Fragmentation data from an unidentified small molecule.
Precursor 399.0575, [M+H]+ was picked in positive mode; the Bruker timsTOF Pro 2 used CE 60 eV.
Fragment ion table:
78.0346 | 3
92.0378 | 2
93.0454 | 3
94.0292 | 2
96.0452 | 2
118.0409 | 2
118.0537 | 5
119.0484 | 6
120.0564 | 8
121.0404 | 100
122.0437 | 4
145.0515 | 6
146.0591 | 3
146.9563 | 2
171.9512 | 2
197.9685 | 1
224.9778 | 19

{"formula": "C17H15BrN6O", "smiles": "O=C(c1ccc(-n2cc(Br)cn2)nn1)N(CC1CC1)c1cccnc1"}
